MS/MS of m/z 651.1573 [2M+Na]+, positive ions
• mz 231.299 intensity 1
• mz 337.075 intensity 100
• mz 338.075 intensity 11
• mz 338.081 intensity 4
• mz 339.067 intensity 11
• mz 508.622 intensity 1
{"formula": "C14H16ClFN2O3", "precursor_ion": "C28H32Cl2F2N4NaO6+", "instrument": "Bruker timsTOF Pro 2", "collision_energy": "40 eV", "ccs": "234.3"}
